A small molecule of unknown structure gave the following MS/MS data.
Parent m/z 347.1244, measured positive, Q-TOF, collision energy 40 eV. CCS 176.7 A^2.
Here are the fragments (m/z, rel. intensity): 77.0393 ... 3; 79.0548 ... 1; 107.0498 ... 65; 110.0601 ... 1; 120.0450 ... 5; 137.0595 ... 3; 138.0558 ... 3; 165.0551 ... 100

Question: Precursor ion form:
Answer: [M+H]+
Question: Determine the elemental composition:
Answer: C17H18N2O6
Question: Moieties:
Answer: carboxylic acid, amide, benzene ring
Question: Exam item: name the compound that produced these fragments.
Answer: 2-[3-({[5-(oxolan-2-yl)-1,3-oxazol-4-yl]formamido}methyl)phenoxy]acetic acid
Question: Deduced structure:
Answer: O=C(O)COc1cccc(CNC(=O)c2ncoc2C2CCCO2)c1
